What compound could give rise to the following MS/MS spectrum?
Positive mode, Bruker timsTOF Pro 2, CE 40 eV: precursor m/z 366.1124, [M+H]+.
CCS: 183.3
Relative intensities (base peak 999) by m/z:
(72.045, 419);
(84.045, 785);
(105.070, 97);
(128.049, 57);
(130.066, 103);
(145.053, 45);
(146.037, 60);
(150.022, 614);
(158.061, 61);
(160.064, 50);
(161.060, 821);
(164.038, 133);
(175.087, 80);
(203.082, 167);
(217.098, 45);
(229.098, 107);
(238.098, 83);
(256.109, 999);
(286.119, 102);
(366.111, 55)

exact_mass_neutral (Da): 365.1045
Annotated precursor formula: C16H20N3O5S+
What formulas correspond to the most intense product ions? 256.109 C14H14N3O2+, 203.082 C11H11N2O2+, 150.022 C4H8NO3S+, 84.045 C4H6NO+, 72.045 C3H6NO+
Determine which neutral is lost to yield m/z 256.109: C2H6O3S
What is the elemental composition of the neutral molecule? C16H19N3O5S
Calculate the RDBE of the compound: 9
Suggested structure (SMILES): COc1ccccc1C=Cc1nnc(C2CN(S(C)(=O)=O)CCO2)o1
Give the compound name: 4-methanesulfonyl-2-{5-[2-(2-methoxyphenyl)ethenyl]-1,3,4-oxadiazol-2-yl}morpholine
